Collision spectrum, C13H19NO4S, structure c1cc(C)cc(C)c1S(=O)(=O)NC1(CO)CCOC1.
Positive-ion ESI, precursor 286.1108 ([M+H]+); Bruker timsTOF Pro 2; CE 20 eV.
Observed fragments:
# STRONG [above 30% of base peak]
186.060 [C8H12NO2S+], 169.033 [C8H9O2S+], 105.071 [C8H9+], 101.060 [C5H9O2+]
# MEDIUM [5-30%]
100.076 [C5H10NO+], 83.050 [C5H7O+], 71.050 [C4H7O+]
# WEAK [below 5%]
82.066 [C5H8N+]
